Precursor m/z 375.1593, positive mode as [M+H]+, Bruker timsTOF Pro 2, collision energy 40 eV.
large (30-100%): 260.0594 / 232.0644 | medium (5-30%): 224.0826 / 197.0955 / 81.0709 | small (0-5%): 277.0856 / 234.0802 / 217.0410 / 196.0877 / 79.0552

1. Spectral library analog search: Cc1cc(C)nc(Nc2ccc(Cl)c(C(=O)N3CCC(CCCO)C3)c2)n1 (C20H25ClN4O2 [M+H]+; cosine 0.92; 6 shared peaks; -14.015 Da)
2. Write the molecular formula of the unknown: C19H23ClN4O2
3. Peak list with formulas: 260.0594 C13H11ClN3O+, 232.0644 C12H11ClN3+, 224.0826 C13H10N3O+
4. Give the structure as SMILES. Cc1cc(C)nc(Nc2ccc(Cl)c(C(=O)NCCC3CC(O)C3)c2)n1
